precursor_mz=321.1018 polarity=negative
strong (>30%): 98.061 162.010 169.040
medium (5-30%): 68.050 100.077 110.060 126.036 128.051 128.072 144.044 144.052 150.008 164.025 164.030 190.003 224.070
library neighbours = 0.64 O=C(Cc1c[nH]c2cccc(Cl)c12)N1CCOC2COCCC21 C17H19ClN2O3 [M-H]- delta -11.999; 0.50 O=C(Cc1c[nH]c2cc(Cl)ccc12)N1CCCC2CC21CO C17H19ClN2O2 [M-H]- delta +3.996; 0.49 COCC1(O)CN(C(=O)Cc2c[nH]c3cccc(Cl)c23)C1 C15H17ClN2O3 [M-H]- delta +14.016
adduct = [M-H]-
neutral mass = 322.1084
formula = C16H19ClN2O3
fragments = 169.040 C10H5N2O-, 128.072 C6H10NO2-, 128.051 C9H6N-, 126.036 C9H4N-, 110.060 C6H8NO-, 100.077 C5H10NO-, 98.061 C5H8NO-, 68.050 C4H6N-
smiles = O=C(Cc1c[nH]c2cccc(Cl)c12)N1CCCC(O)(CO)C1
instrument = Bruker timsTOF Pro 2
collision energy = 60 eV
ccs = 167.0
